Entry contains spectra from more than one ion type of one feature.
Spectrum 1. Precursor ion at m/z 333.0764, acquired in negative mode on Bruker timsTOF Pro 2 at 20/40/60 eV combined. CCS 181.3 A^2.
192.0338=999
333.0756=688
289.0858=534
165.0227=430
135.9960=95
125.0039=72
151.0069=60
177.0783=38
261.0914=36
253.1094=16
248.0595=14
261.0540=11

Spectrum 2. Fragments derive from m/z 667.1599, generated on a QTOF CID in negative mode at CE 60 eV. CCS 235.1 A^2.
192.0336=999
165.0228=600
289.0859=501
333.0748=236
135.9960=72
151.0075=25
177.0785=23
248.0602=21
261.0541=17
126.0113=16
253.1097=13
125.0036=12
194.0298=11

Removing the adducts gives 334.0837 from 333.0764 as [M-H]-; 334.0836 from 667.1599 as [2M-H]-.
- Neutral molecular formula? C15H15ClN4O3
- Top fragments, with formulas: from the [2M-H]- precursor, 289.0859 C14H14ClN4O-; 192.0336 C9H7ClN3-
- Structure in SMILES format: Cc1nn(-c2cccc(Cl)c2)nc1C(=O)N1CCCC1C(=O)O
